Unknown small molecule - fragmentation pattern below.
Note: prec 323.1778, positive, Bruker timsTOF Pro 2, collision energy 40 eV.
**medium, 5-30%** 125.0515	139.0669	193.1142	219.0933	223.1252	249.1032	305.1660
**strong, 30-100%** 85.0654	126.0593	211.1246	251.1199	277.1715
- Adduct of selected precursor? [M+H]+
- From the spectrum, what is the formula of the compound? C17H23FN2O3
- Resolved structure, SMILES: c1(NC(=O)C2CCCCO2)ccc(NCC2CCCO2)c(F)c1
- Record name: N-(3-fluoro-4-{[(oxolan-2-yl)methyl]amino}phenyl)oxane-2-carboxamide
